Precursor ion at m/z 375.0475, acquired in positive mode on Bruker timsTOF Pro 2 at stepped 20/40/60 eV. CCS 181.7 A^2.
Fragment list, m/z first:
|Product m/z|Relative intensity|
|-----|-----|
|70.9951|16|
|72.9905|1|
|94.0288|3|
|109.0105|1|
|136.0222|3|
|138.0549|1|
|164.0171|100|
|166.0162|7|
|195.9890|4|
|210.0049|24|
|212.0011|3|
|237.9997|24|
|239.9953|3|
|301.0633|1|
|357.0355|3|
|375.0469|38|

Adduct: [M+H]+
Formula: C17H14N2O4S2
Smiles: O=C(CSCc1csc(-c2ccco2)n1)Nc1ccc2c(c1)OCO2
